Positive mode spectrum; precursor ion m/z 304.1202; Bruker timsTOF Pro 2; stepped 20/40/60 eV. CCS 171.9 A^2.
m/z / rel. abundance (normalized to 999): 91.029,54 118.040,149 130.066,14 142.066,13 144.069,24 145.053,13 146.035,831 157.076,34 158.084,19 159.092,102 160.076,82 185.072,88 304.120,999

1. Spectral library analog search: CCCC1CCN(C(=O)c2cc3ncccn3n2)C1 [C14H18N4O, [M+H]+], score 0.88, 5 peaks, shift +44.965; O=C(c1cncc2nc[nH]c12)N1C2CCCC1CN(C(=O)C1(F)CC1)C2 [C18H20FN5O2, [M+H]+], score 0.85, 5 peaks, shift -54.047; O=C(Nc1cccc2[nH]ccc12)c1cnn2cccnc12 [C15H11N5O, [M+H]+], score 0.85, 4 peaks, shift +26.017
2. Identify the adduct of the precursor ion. [M+H]+
3. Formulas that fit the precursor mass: C11H23F2NO2S2 (-3.0 ppm), C17H13N5O (+3.0 ppm), C7H19F2N7S2 (+5.9 ppm), C14H17N5OS (-8.1 ppm), C14H19F2NO2S (+8.1 ppm); 35 CHNOPSFCl formulas within 10 ppm
4. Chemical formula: C17H13N5O
5. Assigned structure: c1ccnc2c(C)ccc(NC(=O)c3cnn4cccnc34)c12
